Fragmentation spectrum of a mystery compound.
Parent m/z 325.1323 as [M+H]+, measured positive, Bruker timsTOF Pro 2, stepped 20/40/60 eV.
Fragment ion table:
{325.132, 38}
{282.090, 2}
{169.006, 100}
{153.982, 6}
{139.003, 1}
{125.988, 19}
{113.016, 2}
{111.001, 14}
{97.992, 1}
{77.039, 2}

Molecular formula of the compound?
C16H21ClN2O3
Best-matching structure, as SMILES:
COc1ccc(Cl)cc1C(=O)N1CCN(C2CCOC2)CC1
